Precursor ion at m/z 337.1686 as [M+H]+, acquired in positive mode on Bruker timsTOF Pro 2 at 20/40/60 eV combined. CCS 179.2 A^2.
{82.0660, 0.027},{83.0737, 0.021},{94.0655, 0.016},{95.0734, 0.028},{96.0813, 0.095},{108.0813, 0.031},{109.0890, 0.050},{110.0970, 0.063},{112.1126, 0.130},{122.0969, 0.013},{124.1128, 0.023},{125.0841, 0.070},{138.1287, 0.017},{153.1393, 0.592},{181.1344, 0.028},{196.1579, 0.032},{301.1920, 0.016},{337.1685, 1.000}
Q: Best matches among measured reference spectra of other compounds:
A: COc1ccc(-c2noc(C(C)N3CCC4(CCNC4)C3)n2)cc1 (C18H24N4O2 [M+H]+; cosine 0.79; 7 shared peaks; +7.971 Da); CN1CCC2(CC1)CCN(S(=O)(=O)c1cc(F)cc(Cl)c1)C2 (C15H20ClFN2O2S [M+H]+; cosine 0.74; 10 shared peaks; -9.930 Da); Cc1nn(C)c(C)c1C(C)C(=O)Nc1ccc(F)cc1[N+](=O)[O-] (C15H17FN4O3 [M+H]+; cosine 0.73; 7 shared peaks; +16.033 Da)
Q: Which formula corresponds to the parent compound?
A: C18H25ClN2O2
Q: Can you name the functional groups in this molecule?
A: amide, tertiary amine, benzene ring, piperidine, pyrrolidine, aryl chloride
Q: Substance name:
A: 2-(2-chloro-6-methylphenoxy)-1-{8-methyl-2,8-diazaspiro[4.5]decan-2-yl}ethan-1-one
Q: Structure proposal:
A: Cc1cccc(Cl)c1OCC(=O)N1CCC2(CCN(C)CC2)C1
